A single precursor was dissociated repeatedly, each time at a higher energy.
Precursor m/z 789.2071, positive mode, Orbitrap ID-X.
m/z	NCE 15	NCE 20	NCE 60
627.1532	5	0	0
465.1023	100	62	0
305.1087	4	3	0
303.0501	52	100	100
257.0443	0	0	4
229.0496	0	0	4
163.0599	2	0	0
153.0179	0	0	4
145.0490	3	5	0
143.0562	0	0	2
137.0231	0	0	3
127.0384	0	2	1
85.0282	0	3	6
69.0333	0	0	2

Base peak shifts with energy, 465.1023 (C21H21O12+) first, then 303.0501 (C15H11O7+) at the top of the ramp.
Anyone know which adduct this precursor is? [M+H]+
Annotate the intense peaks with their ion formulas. 465.1023 C21H21O12+; 303.0501 C15H11O7+
Top-ranked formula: C33H40O22
Into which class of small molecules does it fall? Phenylpropanoids and polyketides > Flavonoids
Write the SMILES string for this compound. O=c1c(OC2OC(CO)C(O)C(O)C2O)c(-c2ccc(O)c(O)c2)oc2cc(OC3OC(COC4OC(CO)C(O)C(O)C4O)C(O)C(O)C3O)cc(O)c12
Any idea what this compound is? Quercetin 3-O-beta-D-glucose-7-O-beta-D-gentiobioside
